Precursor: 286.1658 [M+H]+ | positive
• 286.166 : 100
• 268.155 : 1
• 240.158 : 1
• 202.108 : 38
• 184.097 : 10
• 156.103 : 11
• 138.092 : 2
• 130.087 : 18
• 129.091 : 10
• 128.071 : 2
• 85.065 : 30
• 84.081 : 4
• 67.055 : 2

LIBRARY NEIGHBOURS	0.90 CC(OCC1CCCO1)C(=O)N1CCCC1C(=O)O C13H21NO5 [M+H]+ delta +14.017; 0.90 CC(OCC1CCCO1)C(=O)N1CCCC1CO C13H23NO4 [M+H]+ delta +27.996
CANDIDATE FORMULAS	C15H27NS2 (+0.1 ppm), C10H19F4N5 (+3.0 ppm), C14H23NO5 (+3.2 ppm); 14 CHNOPSFCl formulas within 10 ppm
FORMULA	C14H23NO5
PRECURSOR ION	C14H24NO5+
NAME	3-methyl-1-{2-[(oxolan-2-yl)methoxy]propanoyl}pyrrolidine-3-carboxylic acid
SMILES	C1(COC(C)C(=O)N2CCC(C)(C(=O)O)C2)CCCO1
INSTRUMENT	Bruker timsTOF Pro 2
COLLISION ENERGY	20 eV
CCS	163.7
